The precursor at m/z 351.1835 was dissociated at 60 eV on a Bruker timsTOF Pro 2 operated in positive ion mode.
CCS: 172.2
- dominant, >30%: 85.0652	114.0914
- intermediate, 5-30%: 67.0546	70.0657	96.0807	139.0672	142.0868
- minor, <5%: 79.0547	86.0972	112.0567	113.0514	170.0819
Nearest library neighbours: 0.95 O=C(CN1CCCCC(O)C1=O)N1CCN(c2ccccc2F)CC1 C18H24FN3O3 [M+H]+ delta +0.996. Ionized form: [M+H]+. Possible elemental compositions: C16H30O6S (-0.2 ppm), C17H23FN4O3 (+2.3 ppm), C19H26O6 (+9.4 ppm); 45 CHNOPSFCl formulas within 10 ppm. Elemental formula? C17H23FN4O3. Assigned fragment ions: 139.0672 C7H8FN2+, 114.0914 C6H12NO+, 96.0807 C6H10N+, 85.0652 C5H9O+, 70.0657 C4H8N+. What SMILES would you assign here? O=C(CN1CCCCC(O)C1=O)N1CCN(c2ncccc2F)CC1. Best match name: 1-{2-[4-(3-fluoropyridin-2-yl)piperazin-1-yl]-2-oxoethyl}-3-hydroxyazepan-2-one.
